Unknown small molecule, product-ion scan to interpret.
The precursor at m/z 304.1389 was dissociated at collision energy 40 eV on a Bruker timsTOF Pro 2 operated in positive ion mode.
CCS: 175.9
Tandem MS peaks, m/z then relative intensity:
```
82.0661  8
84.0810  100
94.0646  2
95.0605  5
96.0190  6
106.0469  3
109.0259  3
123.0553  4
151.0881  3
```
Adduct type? [M+H]+. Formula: C12H16F3N5O. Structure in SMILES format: O=C(NC1CC1C(F)(F)F)c1cnnn1C1CCNCC1.
